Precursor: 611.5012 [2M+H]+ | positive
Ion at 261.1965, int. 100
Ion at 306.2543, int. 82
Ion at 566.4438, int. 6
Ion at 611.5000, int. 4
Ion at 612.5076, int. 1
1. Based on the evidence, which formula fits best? C18H31N3O
2. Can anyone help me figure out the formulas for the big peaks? 306.2543 C18H32N3O+, 261.1965 C16H25N2O+
3. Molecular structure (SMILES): CCCN(CC1CCCCC1)C(=O)c1ccc(CN(C)C)[nH]1
4. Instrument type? Bruker timsTOF Pro 2
5. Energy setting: 20 eV
6. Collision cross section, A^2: 250.6
